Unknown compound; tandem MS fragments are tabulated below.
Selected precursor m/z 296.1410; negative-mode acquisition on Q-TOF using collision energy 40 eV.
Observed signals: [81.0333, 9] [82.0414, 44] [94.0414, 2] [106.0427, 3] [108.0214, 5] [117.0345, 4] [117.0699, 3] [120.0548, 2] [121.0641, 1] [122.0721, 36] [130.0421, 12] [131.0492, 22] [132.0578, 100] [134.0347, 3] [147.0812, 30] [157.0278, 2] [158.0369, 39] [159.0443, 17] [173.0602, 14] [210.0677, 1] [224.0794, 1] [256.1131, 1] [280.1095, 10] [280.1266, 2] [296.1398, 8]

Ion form [M-H]-; neutral M computed as 296.1410 + 1.0073 = 297.1483.
Formula: C17H19N3O2, +1.8 ppm, RDBE 10 (one of 22 candidates at 10 ppm).
Working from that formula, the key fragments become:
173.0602 C11H9O2-, loss of C6H9N3
159.0443 C10H7O2-, loss of C7H11N3
147.0812 C10H11O-, loss of C7H7N3O
132.0578 C7H6N3-, loss of C10H12O2
131.0492 C9H7O-, loss of C8H11N3O
122.0721 C6H8N3-, loss of C11H10O2
82.0414 C3H4N3-, loss of C14H14O2
Putative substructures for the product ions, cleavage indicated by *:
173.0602 *C(=O)C1CC1c1cccc(OC)c1
159.0443 *Oc1cccc(C2CC2C(*)=O)c1
147.0812 *C1CC1c1cccc(OC)c1
131.0492 *Oc1cccc(C2CC2*)c1
ID: COc1cccc(C2CC2C(=O)Nc2ccnn2C2CC2)c1  FORMULA: C17H19N3O2
